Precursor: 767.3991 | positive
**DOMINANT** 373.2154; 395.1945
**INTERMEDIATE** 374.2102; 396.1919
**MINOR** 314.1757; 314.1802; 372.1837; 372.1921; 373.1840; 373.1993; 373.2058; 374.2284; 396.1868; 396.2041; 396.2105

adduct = [2M+Na]+
neutral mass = 372.2049
formula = C21H28N2O4
precursor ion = C42H56N4NaO8+
groups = amide, methoxy, benzene ring
name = N-(3,5-dimethoxyphenyl)-3-acetamidoadamantane-1-carboxamide
smiles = N(C(=O)C12CC3CC(CC(NC(C)=O)(C3)C1)C2)c1cc(OC)cc(OC)c1
instrument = Bruker timsTOF Pro 2
collision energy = stepped 20/40/60 eV
ccs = 270.6
